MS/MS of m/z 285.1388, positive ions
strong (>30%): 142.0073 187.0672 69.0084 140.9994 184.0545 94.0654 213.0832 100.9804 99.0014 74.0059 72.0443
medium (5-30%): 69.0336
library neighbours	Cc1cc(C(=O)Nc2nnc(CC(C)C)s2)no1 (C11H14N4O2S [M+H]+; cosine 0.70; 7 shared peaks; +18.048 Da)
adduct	[M+H]+
candidate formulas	C12H20N4O2S (+2.9 ppm), C14H18F2N2O2 (-7.4 ppm), C9H24N4O2S2 (-9.0 ppm); 26 CHNOPSFCl formulas within 10 ppm
formula	C12H20N4O2S
fragments	213.0832 C8H13N4OS+; 187.0672 C6H11N4OS+; 184.0545 C7H10N3OS+; 142.0073 C4H4N3OS+; 99.0014 C3H3N2S+; 94.0654 C6H8N+; 72.0443 C3H6NO+; 69.0084 C2HN2O+
rdbe	5
smiles	CC(C)Cc1nnc(NC(=O)N(C)C2CCOC2)s1
instrument	Bruker timsTOF Pro 2
collision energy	60 eV
ccs	165.1
